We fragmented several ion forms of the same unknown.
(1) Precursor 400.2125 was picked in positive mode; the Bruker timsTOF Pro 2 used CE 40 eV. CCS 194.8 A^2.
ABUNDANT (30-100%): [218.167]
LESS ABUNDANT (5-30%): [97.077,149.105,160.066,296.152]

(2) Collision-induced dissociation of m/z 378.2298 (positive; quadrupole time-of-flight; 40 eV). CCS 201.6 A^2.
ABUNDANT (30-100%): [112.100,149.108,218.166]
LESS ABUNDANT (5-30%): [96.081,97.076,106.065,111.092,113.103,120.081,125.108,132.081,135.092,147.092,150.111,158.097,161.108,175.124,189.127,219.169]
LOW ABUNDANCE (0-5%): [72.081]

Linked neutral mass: 377.2233 from 400.2125 as [M+Na]+, 377.2225 from 378.2298 as [M+H]+
Q: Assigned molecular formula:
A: C22H27N5O
Q: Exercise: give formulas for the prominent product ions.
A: from the [M+H]+ precursor, 218.166 C13H20N3+, 149.108 C9H13N2+, 147.092 C9H11N2+, 112.100 C6H12N2+, 111.092 C6H11N2+
Q: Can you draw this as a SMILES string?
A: Cc1ccc(-c2noc(C(C)N3CCN(Cc4ncccc4C)CC3)n2)cc1
